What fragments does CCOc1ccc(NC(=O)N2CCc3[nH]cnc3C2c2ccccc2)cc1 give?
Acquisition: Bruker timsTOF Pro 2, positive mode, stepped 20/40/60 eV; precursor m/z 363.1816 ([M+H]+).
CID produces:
115.0545, 17 = C9H7+
127.0548, 12
129.0701, 28
144.0813, 16 = C10H10N+
156.0815, 26 = C11H10N+
168.0690, 15 = C11H8N2+
169.0765, 18 = C11H9N2+
171.0923, 26 = C11H11N2+
183.0924, 100 = C12H11N2+
200.1190, 23 = C12H14N3+
226.0982, 88 = C13H12N3O+
363.1818, 14 = C21H23N4O2+
